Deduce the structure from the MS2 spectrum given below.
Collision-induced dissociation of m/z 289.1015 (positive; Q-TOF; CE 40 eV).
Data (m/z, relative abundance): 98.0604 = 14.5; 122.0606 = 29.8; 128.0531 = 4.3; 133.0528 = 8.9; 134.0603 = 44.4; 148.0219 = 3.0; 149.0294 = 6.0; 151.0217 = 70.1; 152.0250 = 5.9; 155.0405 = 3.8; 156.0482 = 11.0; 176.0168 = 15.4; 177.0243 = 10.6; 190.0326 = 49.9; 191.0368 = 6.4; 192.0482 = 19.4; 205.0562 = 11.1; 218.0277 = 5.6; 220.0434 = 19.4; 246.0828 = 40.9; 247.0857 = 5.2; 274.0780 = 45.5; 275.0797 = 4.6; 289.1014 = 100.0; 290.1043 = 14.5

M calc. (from [M+H]+): 289.1015 - 1.0073 = 288.0942 Da
43 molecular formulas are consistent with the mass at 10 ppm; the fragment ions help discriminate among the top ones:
C12H17FN2O3S -0.6 ppm, 52%
C7H18ClFN6OS +2.4 ppm, 75%
C15H16N2O2S +3.4 ppm, 90%
C8H13FN8OS +8.7 ppm, 76%
C15H16N2O2S is favoured by the fragmentation data (+3.4 ppm; RDBE 9).
Identify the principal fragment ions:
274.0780 C14H14N2O2S+, loss of a methyl radical (CH3)
246.0828 C13H14N2OS+, loss of C2H3O
220.0434 C11H10NO2S+, loss of C4H7N
192.0482 C10H10NOS+, loss of C5H7NO
190.0326 C10H8NOS+, loss of C5H9NO
177.0243 C9H7NOS+, loss of C6H10NO
176.0168 C9H6NOS+, loss of C6H11NO
149.0294 C8H7NS+, loss of C7H10NO2
98.0604 C5H8NO+, loss of C10H9NOS
Note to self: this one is c1(OC)ccc(-c2ncc(C(=O)N3CCCC3)s2)cc1, C15H16N2O2S.
